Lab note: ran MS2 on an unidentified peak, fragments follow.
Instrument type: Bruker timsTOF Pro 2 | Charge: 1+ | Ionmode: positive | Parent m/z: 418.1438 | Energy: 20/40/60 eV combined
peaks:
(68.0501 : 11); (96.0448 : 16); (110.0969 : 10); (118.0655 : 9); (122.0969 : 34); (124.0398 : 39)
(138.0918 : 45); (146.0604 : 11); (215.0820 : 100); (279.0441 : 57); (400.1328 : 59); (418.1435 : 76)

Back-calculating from [M+H]+, 418.1438 - 1.0073 yields a neutral mass of 417.1365 Da.
formula_candidates=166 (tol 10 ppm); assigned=C20H23N3O5S; error=+1.6 ppm; rdbe=11
My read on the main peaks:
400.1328 C20H22N3O4S+, loss of water (H2O)
215.0820 C12H11N2O2+, loss of C8H13NO3S
138.0918 C8H12NO+, loss of C12H12N2O4S
124.0398 C6H6NO2+, loss of C14H18N2O3S
122.0969 C8H12N+, loss of C12H12N2O5S
The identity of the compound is Cc1nc(C)c(C(=O)Nc2ccc(S(=O)(=O)N3CC4CC5CC4C3C5O)cc2)o1, formula C20H23N3O5S.
